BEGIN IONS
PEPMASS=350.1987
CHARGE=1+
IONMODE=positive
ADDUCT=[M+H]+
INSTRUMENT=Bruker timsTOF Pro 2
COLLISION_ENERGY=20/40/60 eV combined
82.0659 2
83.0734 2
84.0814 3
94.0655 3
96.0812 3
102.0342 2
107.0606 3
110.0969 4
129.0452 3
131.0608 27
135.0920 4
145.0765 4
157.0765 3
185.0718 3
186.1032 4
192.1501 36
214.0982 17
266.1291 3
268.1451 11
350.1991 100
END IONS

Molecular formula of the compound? C20H23N5O. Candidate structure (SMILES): Cc1n[nH]cc1C1CCN(C2CCN(c3ccc(C#N)cc3)C2=O)CC1.
